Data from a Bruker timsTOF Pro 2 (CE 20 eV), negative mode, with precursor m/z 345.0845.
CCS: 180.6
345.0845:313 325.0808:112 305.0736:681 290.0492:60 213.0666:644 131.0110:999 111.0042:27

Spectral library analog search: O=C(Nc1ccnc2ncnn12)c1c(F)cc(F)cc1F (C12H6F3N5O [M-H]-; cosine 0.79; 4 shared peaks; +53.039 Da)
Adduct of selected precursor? [M-H]-
Formula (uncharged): C18H13F3N2O2
Fragment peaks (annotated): 305.0736 C18H10FN2O2-, 213.0666 C12H9N2O2-, 131.0110 C6H2F3-
SMILES: Cn1c(=O)c(CNC(=O)c2ccc(F)c(F)c2F)cc2ccccc21
Known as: 2,3,4-trifluoro-N-[(1-methyl-2-oxo-1,2-dihydroquinolin-3-yl)methyl]benzamide
